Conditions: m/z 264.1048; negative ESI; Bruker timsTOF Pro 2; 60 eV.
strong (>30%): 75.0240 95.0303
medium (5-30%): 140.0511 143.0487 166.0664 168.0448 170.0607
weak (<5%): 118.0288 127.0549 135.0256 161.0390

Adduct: [M-H]-
Formula: C14H16FNO3
Groups: carboxylic acid, amide, benzene ring, aryl fluoride
Smiles: c1(F)ccccc1C1(C(=O)N(CC)CC(=O)O)CC1
